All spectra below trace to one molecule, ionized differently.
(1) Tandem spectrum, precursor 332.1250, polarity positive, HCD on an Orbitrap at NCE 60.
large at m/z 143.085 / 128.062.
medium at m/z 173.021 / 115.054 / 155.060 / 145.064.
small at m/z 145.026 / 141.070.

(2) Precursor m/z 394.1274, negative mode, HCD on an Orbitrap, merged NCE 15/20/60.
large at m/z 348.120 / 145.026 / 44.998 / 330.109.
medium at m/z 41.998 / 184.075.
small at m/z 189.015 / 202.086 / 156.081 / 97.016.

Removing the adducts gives 349.1283 from 332.1250 as [M+H-H2O]+, 349.1292 from 394.1274 as [M+HCOO]-.
1. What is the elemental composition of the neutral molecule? C19H18F3NO2
2. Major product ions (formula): from the [M+HCOO]- precursor, 348.120 C19H17F3NO2-, 41.998 CNO-
3. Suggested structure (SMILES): O=C(NCC1(O)CCc2ccccc2C1)c1ccccc1C(F)(F)F
